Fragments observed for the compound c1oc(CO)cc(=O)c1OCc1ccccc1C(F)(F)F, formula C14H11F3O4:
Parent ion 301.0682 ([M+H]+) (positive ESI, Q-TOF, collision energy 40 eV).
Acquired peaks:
masses = { 109.045, 139.036, 159.042 };
heights = { 20, 2, 100 };
assignment = ["", "", "C8H6F3+"]
